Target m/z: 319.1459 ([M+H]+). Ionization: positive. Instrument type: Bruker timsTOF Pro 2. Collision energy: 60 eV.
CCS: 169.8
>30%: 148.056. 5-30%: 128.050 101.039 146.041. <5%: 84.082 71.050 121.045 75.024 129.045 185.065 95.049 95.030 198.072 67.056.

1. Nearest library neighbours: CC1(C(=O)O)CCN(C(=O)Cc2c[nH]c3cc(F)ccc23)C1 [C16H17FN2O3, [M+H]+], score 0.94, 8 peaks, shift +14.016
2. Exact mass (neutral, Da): 318.1380
3. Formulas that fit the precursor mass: C10H25ClFN4O2P (-0.5 ppm), C17H19FN2O3 (+2.1 ppm), C25H18 (-7.0 ppm), C10H24FN2O6P (+9.5 ppm); 45 CHNOPSFCl formulas within 10 ppm
4. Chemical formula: C17H19FN2O3
5. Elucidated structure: COC(=O)C(C)(NC(=O)Cc1c[nH]c2cc(F)ccc12)C1CC1
6. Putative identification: methyl 2-cyclopropyl-2-[2-(6-fluoro-1H-indol-3-yl)acetamido]propanoate
